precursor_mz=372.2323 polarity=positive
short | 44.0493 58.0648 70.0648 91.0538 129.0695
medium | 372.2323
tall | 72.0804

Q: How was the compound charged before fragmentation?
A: [M+H]+
Q: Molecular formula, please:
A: C26H29NO
Q: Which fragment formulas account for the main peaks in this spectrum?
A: 72.0804 C4H10N+
Q: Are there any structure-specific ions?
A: 58.0648 = dimethyliminium
Q: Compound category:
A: Phenylpropanoids and polyketides > Stilbenes
Q: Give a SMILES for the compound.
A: CCC(=C(c1ccccc1)c1ccc(OCCN(C)C)cc1)c1ccccc1
Q: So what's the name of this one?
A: tamoxifen
Q: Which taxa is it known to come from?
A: Streptomyces nigra, Aspergillus sclerotiorum
Q: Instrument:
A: Orbitrap ID-X
Q: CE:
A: NCE 30%
